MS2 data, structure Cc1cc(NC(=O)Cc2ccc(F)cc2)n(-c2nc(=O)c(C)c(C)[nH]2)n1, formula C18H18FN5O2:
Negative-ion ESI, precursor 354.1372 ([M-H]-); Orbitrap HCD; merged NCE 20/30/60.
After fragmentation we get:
123.0558 2 C6H7N2O-
135.0245 8
137.0587 3 C6H7N3O-
138.0665 37 C6H8N3O-
150.0665 3
177.0773 21
187.0617 2 C9H7N4O-
191.0930 5 C9H11N4O-
218.1037 100 C10H12N5O-
231.0930 2
354.1360 27 C18H17FN5O2-
